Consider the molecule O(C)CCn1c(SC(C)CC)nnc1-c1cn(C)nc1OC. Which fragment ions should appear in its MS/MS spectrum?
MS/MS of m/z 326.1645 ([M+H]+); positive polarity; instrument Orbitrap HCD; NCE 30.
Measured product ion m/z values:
ABUNDANT (30-100%): m/z 270.102 [C10H16N5O2S+]
LESS ABUNDANT (5-30%): m/z 59.049 [C3H7O+] 212.060 [C7H10N5OS+] 238.075 [C9H12N5OS+] 326.164 [C14H24N5O2S+]
LOW ABUNDANCE (0-5%): m/z 91.054 97.064
